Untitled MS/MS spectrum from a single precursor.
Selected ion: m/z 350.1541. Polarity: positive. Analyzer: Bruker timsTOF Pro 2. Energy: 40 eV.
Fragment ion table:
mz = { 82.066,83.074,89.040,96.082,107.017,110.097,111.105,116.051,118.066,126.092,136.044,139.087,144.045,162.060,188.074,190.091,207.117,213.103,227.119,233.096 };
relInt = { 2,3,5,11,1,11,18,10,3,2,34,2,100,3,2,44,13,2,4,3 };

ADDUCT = [M+H]+
FORMULA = C17H23N3O3S
SMILES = CS(=O)(=O)CCN1CCC(NC(=O)c2cc3ccccc3[nH]2)CC1
